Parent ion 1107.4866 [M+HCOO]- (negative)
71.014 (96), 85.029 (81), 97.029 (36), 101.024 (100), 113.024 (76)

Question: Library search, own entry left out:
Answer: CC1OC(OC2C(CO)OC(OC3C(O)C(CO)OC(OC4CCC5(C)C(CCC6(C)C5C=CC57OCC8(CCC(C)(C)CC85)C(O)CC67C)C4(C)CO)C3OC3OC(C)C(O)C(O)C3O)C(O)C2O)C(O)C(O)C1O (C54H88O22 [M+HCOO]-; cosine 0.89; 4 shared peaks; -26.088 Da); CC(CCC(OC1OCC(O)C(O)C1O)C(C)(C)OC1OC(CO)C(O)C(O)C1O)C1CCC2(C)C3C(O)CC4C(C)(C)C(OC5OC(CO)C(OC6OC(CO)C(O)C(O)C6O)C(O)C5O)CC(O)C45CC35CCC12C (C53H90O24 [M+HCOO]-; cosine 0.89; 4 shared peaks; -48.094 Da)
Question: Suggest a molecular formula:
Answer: C50H78O24
Question: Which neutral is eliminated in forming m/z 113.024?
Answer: C46H74O23
Question: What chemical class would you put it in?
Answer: Lipids and lipid-like molecules > Steroids and steroid derivatives > Steroidal glycosides
Question: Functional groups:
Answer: ketone; alcohol; glycoside; steroid-type tetracycle
Question: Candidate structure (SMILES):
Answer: CC1CCC2(OC1)OC1CC3C4CCC5CC(OC6OC(CO)C(OC7OC(CO)C(O)C(OC8OCC(O)C(O)C8O)C7OC7OC(CO)C(O)C(O)C7O)C(O)C6O)C(O)CC5(C)C4=CC(=O)C3(C)C1C2C
Question: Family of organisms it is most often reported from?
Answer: Asparagaceae
Question: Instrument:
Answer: Orbitrap ID-X
Question: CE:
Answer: stepped or merged NCE 15/20/60
